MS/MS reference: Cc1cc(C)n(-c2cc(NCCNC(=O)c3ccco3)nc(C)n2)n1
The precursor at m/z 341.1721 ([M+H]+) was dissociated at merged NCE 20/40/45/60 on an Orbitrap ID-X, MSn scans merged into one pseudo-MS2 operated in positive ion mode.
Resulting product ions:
| m/z | rel. int. |
|---|---|
| 67.029 | 9 |
| 95.013 | 47 |
| 97.076 | 12 |
| 138.055 | 32 |
| 204.124 | 49 |
| 230.140 | 16 |
| 323.162 | 10 |
| 341.172 | 100 |
